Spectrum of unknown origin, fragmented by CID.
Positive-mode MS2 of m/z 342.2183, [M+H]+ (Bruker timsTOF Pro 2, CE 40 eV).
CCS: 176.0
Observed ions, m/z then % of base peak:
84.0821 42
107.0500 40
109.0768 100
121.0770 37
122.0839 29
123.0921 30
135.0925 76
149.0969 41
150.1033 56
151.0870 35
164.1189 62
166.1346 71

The [M+H]+ assignment implies a neutral mass of 342.2183 - 1.0073 = 341.2110 Da.
Within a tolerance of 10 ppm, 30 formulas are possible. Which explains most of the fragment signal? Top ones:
C17H28FN3O3 -1.3 ppm, 100%
C20H27N3O2 +2.0 ppm, 100%
C15H28ClN7 +4.5 ppm, 100%
C13H24FN9O +6.6 ppm, 100%
C17H31N3O2S -7.8 ppm, 100%
Fragment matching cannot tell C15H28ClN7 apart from C20H27N3O2; the correct formula is C20H27N3O2 (+2.0 ppm, RDBE 9).
Sub-formulas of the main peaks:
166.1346 C9H16N3+, loss of C11H12O2
164.1189 C9H14N3+, loss of C11H14O2
150.1033 C8H12N3+, loss of C12H16O2
149.0969 C10H13O+, loss of C10H15N3O
135.0925 C8H11N2+, loss of C12H17NO2
109.0768 C6H9N2+, loss of C14H19NO2
84.0821 C5H10N+, loss of C15H18N2O2; tetrahydropyridinium (piperidine type)
Assign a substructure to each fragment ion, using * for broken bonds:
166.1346 *N1CCC(c2cnn(C)c2)CC1
164.1189 *N1CCC(c2cnn(C)c2)CC1
150.1033 *N1CCC(c2cnn(*)c2)CC1
149.0969 *COc1ccc(C(C)C)cc1
Confirmed: CC(C)c1ccc(OCC(=O)N2CCC(c3cnn(C)c3)CC2)cc1 (C20H27N3O2).
